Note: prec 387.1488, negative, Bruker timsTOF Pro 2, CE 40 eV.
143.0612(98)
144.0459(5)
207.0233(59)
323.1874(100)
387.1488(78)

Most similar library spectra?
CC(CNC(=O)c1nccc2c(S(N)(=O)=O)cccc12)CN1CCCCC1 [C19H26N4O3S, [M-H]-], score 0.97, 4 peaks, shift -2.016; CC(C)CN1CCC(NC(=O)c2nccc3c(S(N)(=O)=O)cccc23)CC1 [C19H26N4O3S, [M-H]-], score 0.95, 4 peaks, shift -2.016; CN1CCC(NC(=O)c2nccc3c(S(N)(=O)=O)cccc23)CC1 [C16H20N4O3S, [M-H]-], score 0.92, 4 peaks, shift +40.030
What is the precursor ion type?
[M-H]-
Which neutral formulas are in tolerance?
C19H24N4O3S (-2.2 ppm), C10H23F2N8O4P (+3.3 ppm), C11H23ClF6N6 (-4.2 ppm); 118 CHNOPSFCl formulas within 10 ppm
State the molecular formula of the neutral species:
C19H24N4O3S
Parent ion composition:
C19H23N4O3S-
Please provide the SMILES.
NS(=O)(=O)c1cccc2c(C(=O)NC3CCN(CC4CC4)CC3)nccc12
